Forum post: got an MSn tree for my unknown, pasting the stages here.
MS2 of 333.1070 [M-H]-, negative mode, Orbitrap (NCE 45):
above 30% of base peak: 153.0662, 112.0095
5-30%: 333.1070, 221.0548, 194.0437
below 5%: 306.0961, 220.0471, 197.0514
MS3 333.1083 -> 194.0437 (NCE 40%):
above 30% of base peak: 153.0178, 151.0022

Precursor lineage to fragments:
C17H18FN2O2S- -(C7H9NO2)-> C10H9FNS-
1. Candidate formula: C17H19FN2O2S
2. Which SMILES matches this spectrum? c1(Cc2ccc(F)cc2)sc(NC(=O)C2CCCOC2)nc1C
